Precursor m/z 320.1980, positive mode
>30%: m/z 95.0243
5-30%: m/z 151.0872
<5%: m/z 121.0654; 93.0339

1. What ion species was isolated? [M+H]+
2. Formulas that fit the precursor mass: C10H25N9OS (+1.4 ppm), C17H25N3O3 (+3.5 ppm), C15H27F2N3S (+4.2 ppm), C15H22FN7 (-4.2 ppm), C14H27ClFN5 (-10.0 ppm); 18 CHNOPSFCl formulas within 10 ppm
3. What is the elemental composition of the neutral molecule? C17H25N3O3
4. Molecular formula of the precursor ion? C17H26N3O3+
5. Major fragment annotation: 151.0872 C8H11N2O+, 121.0654 C8H9O+, 95.0243 C4H3N2O+
6. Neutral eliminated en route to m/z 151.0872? C9H15NO2
7. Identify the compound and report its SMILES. COC(=O)C1C2CCC(C2)C1NC(=O)c1cnn(C(C)(C)C)c1
8. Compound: methyl 3-(1-tert-butyl-1H-pyrazole-4-amido)bicyclo[2.2.1]heptane-2-carboxylate
9. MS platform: Bruker timsTOF Pro 2
10. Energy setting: 40 eV
11. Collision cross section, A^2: 180.7
